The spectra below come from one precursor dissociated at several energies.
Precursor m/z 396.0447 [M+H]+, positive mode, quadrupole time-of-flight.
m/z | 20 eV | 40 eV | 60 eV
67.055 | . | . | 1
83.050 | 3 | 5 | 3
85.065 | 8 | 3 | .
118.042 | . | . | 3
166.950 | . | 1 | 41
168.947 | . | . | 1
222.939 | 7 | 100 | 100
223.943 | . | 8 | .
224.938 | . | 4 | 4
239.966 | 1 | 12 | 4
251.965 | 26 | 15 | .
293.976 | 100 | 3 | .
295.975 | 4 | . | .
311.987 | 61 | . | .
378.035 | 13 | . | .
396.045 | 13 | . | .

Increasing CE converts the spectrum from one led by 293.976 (C12H9BrNO3+) to one led by 222.939 (C9H4BrO2+).
Q: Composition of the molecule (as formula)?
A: C17H18BrNO5
Q: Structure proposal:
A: O=C(O)CCN(C(=O)c1cc2cc(Br)ccc2o1)C1CCOCC1
Q: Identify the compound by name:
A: 3-[1-(5-bromo-1-benzofuran-2-yl)-N-(oxan-4-yl)formamido]propanoic acid
